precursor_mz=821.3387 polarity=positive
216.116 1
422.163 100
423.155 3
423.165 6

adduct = [2M+Na]+
formula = C20H25N5O2S
instrument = Bruker timsTOF Pro 2
collision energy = 20/40/60 eV combined
ccs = 270.6
